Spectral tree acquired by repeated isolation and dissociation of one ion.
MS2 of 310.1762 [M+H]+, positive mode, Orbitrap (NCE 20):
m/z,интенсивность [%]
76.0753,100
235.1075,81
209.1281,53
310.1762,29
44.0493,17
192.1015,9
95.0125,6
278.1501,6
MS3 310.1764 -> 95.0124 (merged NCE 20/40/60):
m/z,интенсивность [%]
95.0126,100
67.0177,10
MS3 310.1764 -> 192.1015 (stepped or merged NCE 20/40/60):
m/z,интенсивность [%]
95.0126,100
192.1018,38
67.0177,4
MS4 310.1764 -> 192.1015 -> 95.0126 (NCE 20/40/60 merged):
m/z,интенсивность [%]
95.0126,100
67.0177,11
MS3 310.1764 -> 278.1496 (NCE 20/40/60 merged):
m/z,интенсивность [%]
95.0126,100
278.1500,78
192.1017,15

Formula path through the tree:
C15H24N3O4+ -(C10H21N3O2)-> C5H3O2+
C15H24N3O4+ -(C4H10N2O2)-> C11H14NO2+ -(C6H11N)-> C5H3O2+
C15H24N3O4+ -(CH4O)-> C14H20N3O3+
Based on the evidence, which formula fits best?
C15H23N3O4
Please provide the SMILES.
COCCNC(=O)NCC1CCN(C(=O)c2ccoc2)CC1
